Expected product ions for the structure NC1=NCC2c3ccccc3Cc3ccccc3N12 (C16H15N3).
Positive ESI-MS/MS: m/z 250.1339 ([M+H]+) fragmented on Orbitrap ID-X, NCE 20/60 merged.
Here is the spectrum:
productMz=91.0541, rel=11
productMz=104.0493, rel=3
productMz=105.0697, rel=2
productMz=106.0650, rel=4
productMz=115.0541, rel=5
productMz=117.0572, rel=3
productMz=130.0650, rel=5
productMz=131.0602, rel=13
productMz=146.0712, rel=3
productMz=178.0777, rel=2
productMz=179.0855, rel=3
productMz=193.0885, rel=15
productMz=194.0963, rel=2
productMz=206.0964, rel=3
productMz=208.1120, rel=6
productMz=250.1335, rel=100
